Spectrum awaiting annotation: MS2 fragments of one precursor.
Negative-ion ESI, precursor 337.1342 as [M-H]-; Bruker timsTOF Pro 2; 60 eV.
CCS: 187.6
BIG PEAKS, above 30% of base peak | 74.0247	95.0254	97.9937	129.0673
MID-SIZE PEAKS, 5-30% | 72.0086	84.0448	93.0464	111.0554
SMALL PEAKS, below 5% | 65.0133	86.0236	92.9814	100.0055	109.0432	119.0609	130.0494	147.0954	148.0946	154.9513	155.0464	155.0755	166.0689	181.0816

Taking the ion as [M-H]-, the neutral mass is 337.1342 + 1.0073 = 338.1415 Da.
How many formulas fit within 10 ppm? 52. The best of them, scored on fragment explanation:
C15H22N4O3S +0.6 ppm, 100%
C12H23FN4O4S -2.7 ppm, 100%
C9H23N8O2PS +3.7 ppm, 100%
C12H20F2N4O5 +3.8 ppm, 100%
While C15H22N4O3S and C12H20F2N4O5 explain an equal share of the peaks, the assignment goes to C15H22N4O3S (+0.6 ppm, RDBE 7).
Taking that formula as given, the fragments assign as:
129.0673 C5H9N2O2-, loss of C10H12N2OS
111.0554 C5H7N2O-, loss of C10H14N2O2S
95.0254 C4H3N2O-, loss of C11H18N2O2S
93.0464 C5H5N2-, loss of C10H16N2O3S
84.0448 C4H6NO-, loss of C11H15N3O2S
74.0247 C2H4NO2-, loss of C13H17N3OS
72.0086 C2H2NO2-, loss of C13H19N3OS
Portions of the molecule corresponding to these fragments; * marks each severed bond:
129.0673 *N1CCOC(C(N)=O)C1
84.0448 *C1CN(*)CCO1
74.0247 *OC(*)C(N)=O
72.0086 *OC(*)C(N)=O
Result: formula C15H22N4O3S, SMILES NC(=O)C1CN(C(=O)Nc2ncc(C3CCCCC3)s2)CCO1
